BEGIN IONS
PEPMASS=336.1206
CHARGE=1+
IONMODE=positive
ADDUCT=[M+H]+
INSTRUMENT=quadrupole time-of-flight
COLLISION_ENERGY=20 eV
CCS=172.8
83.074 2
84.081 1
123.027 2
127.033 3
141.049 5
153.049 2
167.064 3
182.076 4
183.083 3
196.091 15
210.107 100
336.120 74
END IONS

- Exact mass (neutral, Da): 335.1126
- Which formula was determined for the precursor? C16H22N3OS2+
- Which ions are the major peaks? 210.107 C10H16N3S+; 196.091 C9H14N3S+; 182.076 C8H12N3S+; 167.064 C8H11N2S+; 141.049 C6H9N2S+
- Composition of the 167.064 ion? C8H11N2S+
- Loss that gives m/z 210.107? C6H6OS
- MolecularFormula: C16H21N3OS2
- Count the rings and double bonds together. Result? 8
- Which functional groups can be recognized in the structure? tertiary amine, aniline nitrogen, benzene ring, thiazole
- Structure, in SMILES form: O=S(CCN1CCCN(c2nccs2)CC1)c1ccccc1
